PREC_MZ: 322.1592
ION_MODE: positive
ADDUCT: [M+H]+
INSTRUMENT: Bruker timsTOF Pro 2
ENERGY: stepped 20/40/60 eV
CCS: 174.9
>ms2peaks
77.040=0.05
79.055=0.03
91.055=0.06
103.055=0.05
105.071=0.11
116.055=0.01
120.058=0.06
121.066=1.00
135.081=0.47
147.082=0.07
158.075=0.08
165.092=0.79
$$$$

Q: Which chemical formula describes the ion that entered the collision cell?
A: C16H24N3O2S+
Q: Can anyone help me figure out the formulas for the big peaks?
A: 165.092 C10H13O2+, 158.075 C6H12N3S+, 135.081 C9H11O+, 121.066 C8H9O+, 105.071 C8H9+
Q: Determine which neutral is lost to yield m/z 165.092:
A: C6H11N3S
Q: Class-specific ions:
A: 91.055 = benzyl/tropylium, 77.040 = phenyl
Q: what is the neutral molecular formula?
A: C16H23N3O2S
Q: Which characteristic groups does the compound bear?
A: alcohol, methoxy, benzene ring
Q: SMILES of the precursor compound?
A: COc1ccc(C(CCO)Nc2nc(CC(C)C)ns2)cc1
